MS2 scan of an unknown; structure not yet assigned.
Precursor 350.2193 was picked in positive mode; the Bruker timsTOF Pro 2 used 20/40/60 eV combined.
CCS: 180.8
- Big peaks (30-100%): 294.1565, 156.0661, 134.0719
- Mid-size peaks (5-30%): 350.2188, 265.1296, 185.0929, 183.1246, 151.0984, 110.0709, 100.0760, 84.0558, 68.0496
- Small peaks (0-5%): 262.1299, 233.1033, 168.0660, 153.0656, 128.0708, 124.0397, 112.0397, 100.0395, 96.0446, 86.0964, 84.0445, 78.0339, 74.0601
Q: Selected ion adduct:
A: [M+H]+
Q: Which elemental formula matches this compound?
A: C17H27N5O3
Q: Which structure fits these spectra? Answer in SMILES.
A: COC1CC(c2nc(C)n[nH]2)N(C(=O)C2CC(=O)N(C(C)(C)C)C2)C1
